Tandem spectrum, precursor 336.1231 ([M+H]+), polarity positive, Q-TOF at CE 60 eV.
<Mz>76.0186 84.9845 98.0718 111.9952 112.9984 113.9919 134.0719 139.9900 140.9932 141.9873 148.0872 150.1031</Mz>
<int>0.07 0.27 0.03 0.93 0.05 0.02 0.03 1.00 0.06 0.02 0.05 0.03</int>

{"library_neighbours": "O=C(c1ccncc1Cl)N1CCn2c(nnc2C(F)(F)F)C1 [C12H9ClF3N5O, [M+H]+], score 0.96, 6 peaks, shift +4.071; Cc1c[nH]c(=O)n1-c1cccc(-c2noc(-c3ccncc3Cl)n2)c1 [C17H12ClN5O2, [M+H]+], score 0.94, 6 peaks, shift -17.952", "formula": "C15H18ClN5O2", "precursor_ion": "C15H19ClN5O2+", "smiles": "Cn1cnnc1CC1(O)CCCN(C(=O)c2ccncc2Cl)C1"}
